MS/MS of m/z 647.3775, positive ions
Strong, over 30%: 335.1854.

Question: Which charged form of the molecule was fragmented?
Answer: [2M+Na]+
Question: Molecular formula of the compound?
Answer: C18H24N4O
Question: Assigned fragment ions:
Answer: 335.1854 C18H24N4NaO+
Question: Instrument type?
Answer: Bruker timsTOF Pro 2
Question: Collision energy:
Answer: 40 eV
Question: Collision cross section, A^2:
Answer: 254.8
